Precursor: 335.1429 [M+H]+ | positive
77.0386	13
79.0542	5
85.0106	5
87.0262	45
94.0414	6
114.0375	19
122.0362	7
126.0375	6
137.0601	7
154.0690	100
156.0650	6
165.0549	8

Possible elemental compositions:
C17H22N2O3S (+1.5 ppm), C14H20F6O2 (-3.4 ppm), C15H27O4PS (-3.4 ppm), C14H18N6O4 (-10.0 ppm); 61 CHNOPSFCl formulas within 10 ppm
Assigned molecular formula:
C17H22N2O3S
Fragment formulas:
165.0549 C9H9O3+, 154.0690 C8H12NS+, 137.0601 C8H9O2+, 114.0375 C5H8NS+, 77.0386 C6H5+
Informative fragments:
77.0386 = phenyl
Output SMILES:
COc1ccc(C(=O)NC(C)(C)c2nc(C)c(C)s2)cc1OC
Instrument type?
Bruker timsTOF Pro 2
Which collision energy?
60 eV
Collision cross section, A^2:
184.5
